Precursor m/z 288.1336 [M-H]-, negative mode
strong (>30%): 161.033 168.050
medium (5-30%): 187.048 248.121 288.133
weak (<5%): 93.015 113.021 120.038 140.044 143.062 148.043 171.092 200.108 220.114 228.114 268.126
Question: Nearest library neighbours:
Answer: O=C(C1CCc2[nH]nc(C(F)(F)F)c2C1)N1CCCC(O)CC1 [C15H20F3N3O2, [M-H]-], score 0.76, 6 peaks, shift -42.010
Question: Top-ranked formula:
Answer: C13H18F3N3O
Question: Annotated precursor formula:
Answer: C13H17F3N3O-
Question: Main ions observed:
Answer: 248.121 C13H15FN3O-, 168.050 C8H6F2N2-, 161.033 C6H4F3N2-
Question: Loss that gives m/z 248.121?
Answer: F2H2
Question: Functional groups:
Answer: amide, pyrazole, trifluoromethyl
Question: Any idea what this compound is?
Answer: N-methyl-N-(propan-2-yl)-3-(trifluoromethyl)-4,5,6,7-tetrahydro-1H-indazole-5-carboxamide
Question: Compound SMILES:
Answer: CC(C)N(C)C(=O)C1CCc2[nH]nc(C(F)(F)F)c2C1
Question: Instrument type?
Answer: Bruker timsTOF Pro 2
Question: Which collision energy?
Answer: 40 eV
Question: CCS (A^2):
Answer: 168.7
